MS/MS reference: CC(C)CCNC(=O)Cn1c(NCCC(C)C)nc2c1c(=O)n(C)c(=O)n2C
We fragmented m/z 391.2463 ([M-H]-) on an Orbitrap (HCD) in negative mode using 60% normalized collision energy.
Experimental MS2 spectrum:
strong (>30%): 206.0672
medium (5-30%): 193.0595 264.1457
weak (<5%): 191.0439
